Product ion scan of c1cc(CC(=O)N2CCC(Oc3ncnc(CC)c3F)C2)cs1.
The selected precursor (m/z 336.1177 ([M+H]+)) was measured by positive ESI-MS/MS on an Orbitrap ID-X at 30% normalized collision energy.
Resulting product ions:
mz,intensity
70.0647,100
97.0101,3
143.0611,10
190.0433,4
194.0630,13
276.0875,3
294.0980,3
308.0969,4
